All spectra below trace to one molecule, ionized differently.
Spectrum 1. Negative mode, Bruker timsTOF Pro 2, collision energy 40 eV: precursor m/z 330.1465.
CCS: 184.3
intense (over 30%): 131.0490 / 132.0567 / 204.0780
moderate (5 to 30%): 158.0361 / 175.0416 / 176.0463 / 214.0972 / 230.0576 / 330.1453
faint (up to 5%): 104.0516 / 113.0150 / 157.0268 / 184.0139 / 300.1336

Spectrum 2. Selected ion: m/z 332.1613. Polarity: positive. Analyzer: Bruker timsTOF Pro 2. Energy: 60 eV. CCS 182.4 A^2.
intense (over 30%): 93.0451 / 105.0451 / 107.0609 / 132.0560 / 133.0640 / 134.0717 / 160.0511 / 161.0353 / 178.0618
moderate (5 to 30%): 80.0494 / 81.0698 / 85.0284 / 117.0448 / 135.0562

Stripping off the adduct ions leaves 331.1538 from 330.1465 as [M-H]-, 331.1540 from 332.1613 as [M+H]+.
Identify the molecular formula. C17H21N3O4. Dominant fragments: from the [M-H]- precursor, 230.0576 C11H8N3O3-; 204.0780 C10H10N3O2-; 176.0463 C8H6N3O2-; 158.0361 C8H4N3O-; 132.0567 C7H6N3-. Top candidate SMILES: CCOC(=O)c1cnn2ccc(NC(=O)CCC3CCCO3)cc12.
